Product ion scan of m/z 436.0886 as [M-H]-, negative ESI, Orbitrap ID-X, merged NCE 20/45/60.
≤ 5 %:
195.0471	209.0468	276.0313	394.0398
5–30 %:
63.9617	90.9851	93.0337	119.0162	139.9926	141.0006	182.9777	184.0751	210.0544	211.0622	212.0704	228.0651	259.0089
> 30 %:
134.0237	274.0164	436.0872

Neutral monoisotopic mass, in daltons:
437.0967
Deduce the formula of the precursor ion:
C20H22NO6S2-
Fragment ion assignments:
274.0164 C13H8NO4S-; 134.0237 C7H4NO2-; 119.0162 C4H7O2S-
Formula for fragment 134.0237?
C7H4NO2-
Single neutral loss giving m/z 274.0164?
C7H14O2S
What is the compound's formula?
C20H23NO6S2
How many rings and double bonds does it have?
10
Moieties:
amide; benzene ring
Annotated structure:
CC(C)Oc1ccccc1NC(=O)c1ccc(S(=O)(=O)C2CCS(=O)(=O)C2)cc1
